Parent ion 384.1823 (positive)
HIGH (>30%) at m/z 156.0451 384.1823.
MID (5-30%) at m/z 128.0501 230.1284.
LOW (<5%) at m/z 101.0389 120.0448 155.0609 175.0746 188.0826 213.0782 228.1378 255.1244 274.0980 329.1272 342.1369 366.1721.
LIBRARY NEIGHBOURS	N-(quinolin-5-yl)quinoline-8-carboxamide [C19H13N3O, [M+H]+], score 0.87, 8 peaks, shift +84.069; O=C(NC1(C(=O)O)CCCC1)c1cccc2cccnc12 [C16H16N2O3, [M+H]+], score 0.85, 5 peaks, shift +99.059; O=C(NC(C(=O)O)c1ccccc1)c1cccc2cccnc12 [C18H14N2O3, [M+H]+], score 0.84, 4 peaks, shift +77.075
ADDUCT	[M+H]+
FORMULA	C23H21N5O
SMILES	n1nc(-c2ccc(NC(=O)c3cccc4cccnc34)cc2)n2c1CCCCC2
INSTRUMENT	Bruker timsTOF Pro 2
COLLISION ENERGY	20/40/60 eV combined
CCS	200.9
